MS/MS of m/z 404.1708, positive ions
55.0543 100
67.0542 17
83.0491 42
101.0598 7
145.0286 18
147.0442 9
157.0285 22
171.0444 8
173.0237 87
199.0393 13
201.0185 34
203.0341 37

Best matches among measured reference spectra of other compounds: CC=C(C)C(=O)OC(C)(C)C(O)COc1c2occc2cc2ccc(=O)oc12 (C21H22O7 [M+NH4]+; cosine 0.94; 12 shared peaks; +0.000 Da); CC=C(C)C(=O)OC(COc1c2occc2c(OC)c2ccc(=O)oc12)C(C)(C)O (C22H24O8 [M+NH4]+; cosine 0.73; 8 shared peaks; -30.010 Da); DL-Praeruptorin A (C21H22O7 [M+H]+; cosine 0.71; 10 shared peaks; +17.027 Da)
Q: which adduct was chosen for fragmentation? [M+NH4]+
Formula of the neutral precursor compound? C21H22O7
Can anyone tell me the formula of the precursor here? C21H26NO7+
Which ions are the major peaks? 203.0341 C11H7O4+, 201.0185 C11H5O4+, 173.0237 C10H5O3+, 83.0491 C5H7O+, 55.0543 C4H7+
What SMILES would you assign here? CC=C(C)C(=O)OC(COc1c2occc2cc2ccc(=O)oc12)C(C)(C)O
Which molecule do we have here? Tomasin
MS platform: Orbitrap ID-X
Which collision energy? NCE 60%
